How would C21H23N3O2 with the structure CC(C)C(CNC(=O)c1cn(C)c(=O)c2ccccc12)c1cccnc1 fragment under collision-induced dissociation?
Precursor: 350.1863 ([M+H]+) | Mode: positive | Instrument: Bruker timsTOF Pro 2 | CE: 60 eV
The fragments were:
strong (>30%): 120.081 132.082 148.113 186.056
medium (5-30%): 89.039 92.051 93.058 103.055 106.066 117.058 118.066 130.066 131.050 143.037 158.061 160.076
weak (<5%): 77.040 78.035 91.055 145.053
CCS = 190.6
